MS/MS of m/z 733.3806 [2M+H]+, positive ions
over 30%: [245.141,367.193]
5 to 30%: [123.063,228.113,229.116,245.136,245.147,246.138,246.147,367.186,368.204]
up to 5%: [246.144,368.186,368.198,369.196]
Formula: C21H23FN4O
Fragments: 367.193 C21H24FN4O+; 228.113 C13H14N3O+
Rdbe: 12
Smiles: CC(NC(=O)N1CCC(c2nc3ccccc3[nH]2)CC1)c1ccc(F)cc1
Instrument: Bruker timsTOF Pro 2
Collision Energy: 40 eV
Ccs: 257.9
